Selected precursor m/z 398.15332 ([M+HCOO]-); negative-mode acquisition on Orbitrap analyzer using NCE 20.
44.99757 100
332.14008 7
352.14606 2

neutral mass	353.1551
formula	C17H21F2N3O3
groups	amide, pyridine, piperidine
smiles	O=C(NC1CC1)C1CCCN(C(=O)c2cccc(OCC(F)F)n2)C1
